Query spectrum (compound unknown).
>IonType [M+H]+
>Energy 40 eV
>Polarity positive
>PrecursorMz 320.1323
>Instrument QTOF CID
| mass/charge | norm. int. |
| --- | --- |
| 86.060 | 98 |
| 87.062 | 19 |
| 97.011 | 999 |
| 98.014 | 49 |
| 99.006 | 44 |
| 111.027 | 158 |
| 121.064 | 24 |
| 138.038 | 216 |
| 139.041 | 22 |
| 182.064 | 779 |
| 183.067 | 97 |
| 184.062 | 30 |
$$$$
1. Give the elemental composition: C17H21NO3S
2. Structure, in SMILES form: C1CN(C(=O)CCc2ccsc2)C(c2ccc(CC)o2)CO1
3. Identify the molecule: 1-[3-(5-ethylfuran-2-yl)morpholin-4-yl]-3-(thiophen-3-yl)propan-1-one
